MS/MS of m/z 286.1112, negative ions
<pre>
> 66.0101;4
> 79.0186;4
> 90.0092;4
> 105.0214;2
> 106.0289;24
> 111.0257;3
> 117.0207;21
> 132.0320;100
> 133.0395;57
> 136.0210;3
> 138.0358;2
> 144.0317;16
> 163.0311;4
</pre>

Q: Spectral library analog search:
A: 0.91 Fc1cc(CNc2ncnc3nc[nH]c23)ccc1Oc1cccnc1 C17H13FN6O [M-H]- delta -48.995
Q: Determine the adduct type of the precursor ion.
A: [M-H]-
Q: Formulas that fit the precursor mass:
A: C14H14FN5O (+0.8 ppm), C9H17N7O2S (+7.1 ppm), C8H16F3N5O3 (-7.1 ppm); 28 CHNOPSFCl formulas within 10 ppm
Q: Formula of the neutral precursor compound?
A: C14H14FN5O
Q: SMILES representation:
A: COc1ccc(C(C)Nc2ncnc3nc[nH]c23)cc1F
Q: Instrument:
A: Bruker timsTOF Pro 2
Q: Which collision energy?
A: 60 eV
Q: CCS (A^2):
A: 170.6
